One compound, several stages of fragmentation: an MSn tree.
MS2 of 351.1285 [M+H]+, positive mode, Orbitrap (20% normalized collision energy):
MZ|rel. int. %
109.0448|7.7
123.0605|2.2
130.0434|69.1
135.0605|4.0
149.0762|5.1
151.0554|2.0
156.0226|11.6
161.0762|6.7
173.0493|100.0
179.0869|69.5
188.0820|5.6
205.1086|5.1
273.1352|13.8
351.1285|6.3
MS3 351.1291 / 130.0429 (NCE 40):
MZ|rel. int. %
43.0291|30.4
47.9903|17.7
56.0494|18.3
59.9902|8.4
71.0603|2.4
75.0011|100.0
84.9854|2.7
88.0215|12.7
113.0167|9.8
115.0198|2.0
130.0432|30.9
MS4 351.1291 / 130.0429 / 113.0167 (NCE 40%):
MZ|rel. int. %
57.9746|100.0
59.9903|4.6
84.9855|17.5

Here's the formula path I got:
C16H20FN4O2S+, minus C12H12FNO2 gives C4H8N3S+, minus H3N gives C4H5N2S+
FORMULA: C16H19FN4O2S
SMILES: c1cc(C2(NC(=O)Nc3nnc(CC)s3)CCOCC2)ccc1F
NAME: 3-(5-ethyl-1,3,4-thiadiazol-2-yl)-1-[4-(4-fluorophenyl)oxan-4-yl]urea
